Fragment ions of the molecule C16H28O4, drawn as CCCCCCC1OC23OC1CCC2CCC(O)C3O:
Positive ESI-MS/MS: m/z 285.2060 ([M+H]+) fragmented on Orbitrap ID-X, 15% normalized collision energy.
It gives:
57.0337(2) "C3H5O+"
113.0598(3) "C6H9O2+"
121.1012(10) "C9H13+"
123.1169(2) "C9H15+"
125.0962(13) "C8H13O+"
147.1172(2) "C11H15+"
149.0962(6) "C10H13O+"
151.1484(3) "C11H19+"
161.1326(13) "C12H17+"
179.1434(13) "C12H19O+"
181.1227(2) "C11H17O2+"
189.1640(12) "C14H21+"
197.1539(58) "C12H21O2+"
207.1748(5) "C14H23O+"
217.1591(20) "C15H21O+"
235.1696(36) "C15H23O2+"
249.1850(10) "C16H25O2+"
253.1800(100) "C15H25O3+"
267.1956(10) "C16H27O3+"
285.2065(19) "C16H29O4+"
